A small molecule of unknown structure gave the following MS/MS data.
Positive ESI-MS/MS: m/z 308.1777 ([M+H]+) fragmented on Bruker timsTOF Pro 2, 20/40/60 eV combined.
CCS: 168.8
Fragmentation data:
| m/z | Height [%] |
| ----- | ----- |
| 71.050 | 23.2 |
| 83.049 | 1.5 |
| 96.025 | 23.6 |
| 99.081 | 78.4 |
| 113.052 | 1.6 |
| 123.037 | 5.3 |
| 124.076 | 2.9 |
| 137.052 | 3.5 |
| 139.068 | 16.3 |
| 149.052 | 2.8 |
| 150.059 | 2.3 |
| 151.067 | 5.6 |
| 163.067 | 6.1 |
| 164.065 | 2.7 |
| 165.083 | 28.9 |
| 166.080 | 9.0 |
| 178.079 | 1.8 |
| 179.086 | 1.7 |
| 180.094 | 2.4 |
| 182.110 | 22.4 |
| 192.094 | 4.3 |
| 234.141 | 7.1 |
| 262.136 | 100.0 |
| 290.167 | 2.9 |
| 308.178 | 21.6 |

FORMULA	C16H22FN3O2
GROUPS	amide; aniline nitrogen; pyridine; piperazine; aryl fluoride
SMILES	CCOC1(C(=O)N2CCN(c3cccc(F)n3)CC2)CCC1
